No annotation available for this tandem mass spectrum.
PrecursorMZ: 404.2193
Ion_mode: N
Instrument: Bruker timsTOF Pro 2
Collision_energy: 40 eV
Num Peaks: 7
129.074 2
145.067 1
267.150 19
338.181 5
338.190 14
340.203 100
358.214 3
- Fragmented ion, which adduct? [M+HCOO]-
- NEUTRAL_LOSSES: CH2O2 (formic acid from the adduct) to 358.214
- Proposed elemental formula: C20H29N3O3
- Inferred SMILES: C1c2ccccc2CCC1(O)C(=O)NC1CCN(CC(=O)N(C)C)CC1
